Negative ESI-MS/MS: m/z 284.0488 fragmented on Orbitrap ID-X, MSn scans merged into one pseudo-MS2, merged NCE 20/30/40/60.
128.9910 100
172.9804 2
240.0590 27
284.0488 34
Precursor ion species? [M-H]-
Monoisotopic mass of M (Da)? 285.0568
Candidate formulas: C13H13ClFNO3 (-2.5 ppm), C7H13F5NO3P (+2.7 ppm), C14H8FN3O3 (+3.9 ppm); 21 CHNOPSFCl formulas within 5 ppm
Empirical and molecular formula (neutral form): C13H13ClFNO3
What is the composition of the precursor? C13H12ClFNO3-
Which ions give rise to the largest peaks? 240.0590 C12H12ClFNO-; 128.9910 C6H3ClF-
Which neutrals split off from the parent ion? CO2 (carbon dioxide) to 240.0590
Ring/double-bond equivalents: 7
Structure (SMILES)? C1CC(C(=O)O)CN(C(=O)c2cc(Cl)ccc2F)C1
